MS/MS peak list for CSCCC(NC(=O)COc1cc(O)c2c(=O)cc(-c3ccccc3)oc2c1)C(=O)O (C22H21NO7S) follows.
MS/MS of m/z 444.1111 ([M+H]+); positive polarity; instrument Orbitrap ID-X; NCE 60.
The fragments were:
56.0492 | 12
61.0104 | 43
98.0597 | 15
107.0124 | 26
237.0544 | 52
255.0647 | 100
267.0648 | 21
293.0806 | 13
